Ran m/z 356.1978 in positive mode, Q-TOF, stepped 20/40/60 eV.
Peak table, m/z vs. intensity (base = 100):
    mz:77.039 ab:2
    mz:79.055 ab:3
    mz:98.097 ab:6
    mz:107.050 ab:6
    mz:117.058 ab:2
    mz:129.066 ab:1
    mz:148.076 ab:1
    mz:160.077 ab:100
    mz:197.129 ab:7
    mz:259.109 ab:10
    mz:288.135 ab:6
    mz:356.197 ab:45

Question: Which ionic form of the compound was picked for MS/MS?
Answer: [M+H]+
Question: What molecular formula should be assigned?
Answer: C20H25N3O3
Question: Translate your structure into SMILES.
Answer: Cc1cccc2oc(CCNC(=O)C3CC(=O)N(C4CCCC4)C3)nc12
Question: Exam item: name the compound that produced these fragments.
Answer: 1-cyclopentyl-N-[2-(4-methyl-1,3-benzoxazol-2-yl)ethyl]-5-oxopyrrolidine-3-carboxamide
